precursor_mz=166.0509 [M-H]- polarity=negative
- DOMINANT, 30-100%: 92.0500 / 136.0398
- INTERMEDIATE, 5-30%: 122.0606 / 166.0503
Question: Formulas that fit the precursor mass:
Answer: C8H9NO3 (-0.4 ppm), C6H11F2NS (+0.9 ppm)
Question: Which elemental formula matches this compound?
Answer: C8H9NO3
Question: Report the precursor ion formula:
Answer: C8H8NO3-
Question: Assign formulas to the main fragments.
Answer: 136.0398 C7H6NO2-, 122.0606 C7H8NO-, 92.0500 C6H6N-
Question: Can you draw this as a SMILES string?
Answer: O=C(O)c1cc2c([nH]1)CCOC2
Question: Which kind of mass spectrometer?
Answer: Orbitrap ID-X
Question: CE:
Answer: stepped or merged NCE 20/30/60
